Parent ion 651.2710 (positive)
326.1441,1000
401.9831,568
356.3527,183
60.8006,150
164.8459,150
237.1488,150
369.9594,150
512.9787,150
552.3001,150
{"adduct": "[2M+H]+", "formula": "C19H19NO4", "rdbe": "11", "instrument": "Bruker timsTOF Pro 2", "collision_energy": "40 eV", "ccs": "238.7"}
